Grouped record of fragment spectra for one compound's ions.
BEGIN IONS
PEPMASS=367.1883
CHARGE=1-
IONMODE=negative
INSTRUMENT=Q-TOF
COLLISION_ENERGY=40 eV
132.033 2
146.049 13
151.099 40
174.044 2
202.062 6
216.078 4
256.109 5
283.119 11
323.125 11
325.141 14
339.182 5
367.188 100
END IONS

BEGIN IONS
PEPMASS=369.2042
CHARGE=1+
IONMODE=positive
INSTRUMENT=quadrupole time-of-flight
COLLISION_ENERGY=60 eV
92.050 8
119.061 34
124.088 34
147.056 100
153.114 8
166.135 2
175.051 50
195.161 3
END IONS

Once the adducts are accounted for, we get 368.1956 from 367.1883 as [M-H]-, 368.1969 from 369.2042 as [M+H]+.
Which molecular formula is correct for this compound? C19H24N6O2. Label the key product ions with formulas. from the [M-H]- precursor, 325.141 C16H17N6O2-, 323.125 C16H15N6O2-, 256.109 C14H14N3O2-, 202.062 C10H8N3O2-, 151.099 C7H11N4-. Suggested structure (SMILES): CC(C)n1cnnc1C1CCCN(C(=O)c2ccc3[nH]c(=O)n(C)c3c2)C1.
